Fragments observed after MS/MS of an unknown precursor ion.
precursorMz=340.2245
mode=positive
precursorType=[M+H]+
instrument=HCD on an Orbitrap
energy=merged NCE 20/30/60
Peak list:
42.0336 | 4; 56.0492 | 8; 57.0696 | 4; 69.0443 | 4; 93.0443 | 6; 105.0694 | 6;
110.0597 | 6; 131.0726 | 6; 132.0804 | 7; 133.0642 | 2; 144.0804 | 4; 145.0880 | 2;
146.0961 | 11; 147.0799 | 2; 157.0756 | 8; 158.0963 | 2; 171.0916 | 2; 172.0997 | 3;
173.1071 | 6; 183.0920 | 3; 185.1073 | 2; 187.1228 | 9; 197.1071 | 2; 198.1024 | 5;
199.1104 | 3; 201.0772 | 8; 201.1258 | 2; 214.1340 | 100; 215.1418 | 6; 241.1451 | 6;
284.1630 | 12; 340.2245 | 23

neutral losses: C4H8 (butene) to 284.1630
formula: C18H25N7
groups: benzene ring; pyrazole
smiles: Cc1ccc(C)c(-n2ncc(NCc3nnnn3C(C)(C)C)c2C)c1
